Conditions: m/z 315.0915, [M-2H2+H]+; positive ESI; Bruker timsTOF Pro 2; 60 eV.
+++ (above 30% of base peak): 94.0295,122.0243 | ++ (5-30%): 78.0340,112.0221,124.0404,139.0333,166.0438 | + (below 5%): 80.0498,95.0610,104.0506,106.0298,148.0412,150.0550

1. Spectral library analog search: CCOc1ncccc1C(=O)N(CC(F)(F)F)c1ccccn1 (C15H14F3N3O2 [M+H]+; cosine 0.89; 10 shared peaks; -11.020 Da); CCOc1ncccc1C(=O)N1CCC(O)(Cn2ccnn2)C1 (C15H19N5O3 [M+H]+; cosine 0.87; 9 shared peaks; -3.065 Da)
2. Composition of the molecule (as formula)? C15H18N4O2S
3. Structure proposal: CCOc1ncccc1C(=O)Nc1nc2c(s1)CN(C)CC2
